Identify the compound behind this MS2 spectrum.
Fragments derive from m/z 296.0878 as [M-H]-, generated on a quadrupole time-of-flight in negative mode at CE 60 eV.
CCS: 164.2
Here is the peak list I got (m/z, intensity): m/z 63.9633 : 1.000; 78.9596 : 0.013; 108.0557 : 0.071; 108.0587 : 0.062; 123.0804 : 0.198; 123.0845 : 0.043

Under [M-H]-, neutral M equals 296.0878 + 1.0073 = 297.0951 Da.
Mass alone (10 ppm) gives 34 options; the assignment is C13H16FN3O2S, error +1.2 ppm, RDBE 7.
Fragment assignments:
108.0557 C5H6N3-, loss of C8H9FO2S
63.9633 O2S-, loss of C13H15FN3
Best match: N-(5-ethyl-4-methyl-1H-pyrazol-3-yl)-1-(4-fluorophenyl)methanesulfonamide (C13H16FN3O2S), SMILES c1(CC)[nH]nc(NS(=O)(=O)Cc2ccc(F)cc2)c1C
